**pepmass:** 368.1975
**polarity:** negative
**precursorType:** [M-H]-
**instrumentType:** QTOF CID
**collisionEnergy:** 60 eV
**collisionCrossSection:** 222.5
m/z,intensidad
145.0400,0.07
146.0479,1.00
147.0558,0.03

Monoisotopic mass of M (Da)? 369.2052
Best-fit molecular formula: C21H27N3O3
Label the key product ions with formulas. 147.0558 C8H7N2O-; 146.0479 C8H6N2O-; 145.0400 C8H5N2O-
double_bond_equivalents: 10
Can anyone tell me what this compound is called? N-{4-[3-(4-hydroxy-3-methylphenyl)-1,2,4-oxadiazol-5-yl]cyclohexyl}cyclopentanecarboxamide
Deduced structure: Cc1cc(-c2noc(C3CCC(NC(=O)C4CCCC4)CC3)n2)ccc1O
